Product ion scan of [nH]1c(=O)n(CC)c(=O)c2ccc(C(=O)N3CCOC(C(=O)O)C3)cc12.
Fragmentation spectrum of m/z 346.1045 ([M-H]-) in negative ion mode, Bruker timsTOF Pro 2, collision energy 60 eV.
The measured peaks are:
Big peaks (30-100%)	214.0622 [C11H8N3O2-]; 228.0781 [C12H10N3O2-]
Mid-size peaks (5-30%)	115.0297 [C7H3N2-]; 187.0523 [C10H7N2O2-]; 188.0585; 189.0676 [C10H9N2O2-]; 230.0571 [C11H8N3O3-]; 258.0883 [C13H12N3O3-]
CCS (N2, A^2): 187.9
